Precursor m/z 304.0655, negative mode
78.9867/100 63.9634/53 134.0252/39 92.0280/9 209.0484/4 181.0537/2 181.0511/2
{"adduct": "[M-H]-", "formula": "C15H15NO4S", "fragments": "134.0252 C7H4NO2-, 78.9867 CH3O2S-, 63.9634 O2S-", "groups": "amide; sulfone; methoxy; benzene ring", "smiles": "COc1cccc(NC(=O)c2cccc(S(C)(=O)=O)c2)c1", "name": "3-methanesulfonyl-N-(3-methoxyphenyl)benzamide", "instrument": "Bruker timsTOF Pro 2", "collision_energy": "60 eV", "ccs": "174.8"}
